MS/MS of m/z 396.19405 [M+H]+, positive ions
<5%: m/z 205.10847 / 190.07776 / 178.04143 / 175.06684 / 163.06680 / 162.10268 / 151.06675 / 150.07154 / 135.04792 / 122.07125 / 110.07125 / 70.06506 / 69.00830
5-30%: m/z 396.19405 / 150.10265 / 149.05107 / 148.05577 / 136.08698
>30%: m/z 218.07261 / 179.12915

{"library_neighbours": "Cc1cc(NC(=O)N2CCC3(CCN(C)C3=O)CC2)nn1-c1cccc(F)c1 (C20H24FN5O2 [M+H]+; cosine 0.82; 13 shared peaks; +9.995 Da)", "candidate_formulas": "C12H23F6N7O (-0.1 ppm), C20H22FN7O (-0.5 ppm), C14H30ClN7O2S (-0.6 ppm), C17H28F3N3O2S (+3.4 ppm); 40 CHNOPSFCl formulas within 5 ppm", "formula": "C20H22FN7O", "precursor_ion": "C20H23FN7O+", "fragments": "218.07261 C11H9FN3O+; 179.12915 C9H15N4+; 175.06684 C10H8FN2+; 150.10265 C8H12N3+; 136.08698 C7H10N3+", "groups": "urea, benzene ring, piperidine, pyrazole, pyrimidine, aryl fluoride", "smiles": "Cc1cc(NC(=O)N2CCCC(c3ccnc(N)n3)C2)nn1-c1cccc(F)c1", "instrument": "Orbitrap ID-X", "collision_energy": "stepped or merged NCE 15/20/30/60"}
